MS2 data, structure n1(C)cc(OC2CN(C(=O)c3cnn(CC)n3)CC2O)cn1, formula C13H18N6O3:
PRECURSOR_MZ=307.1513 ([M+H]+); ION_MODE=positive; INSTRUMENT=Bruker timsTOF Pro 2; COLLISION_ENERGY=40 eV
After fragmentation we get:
**abundant [> 30 %]** 96.019	124.051
**less abundant [5–30 %]** 193.109
**low abundance [≤ 5 %]** 99.056
Collision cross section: 174.0
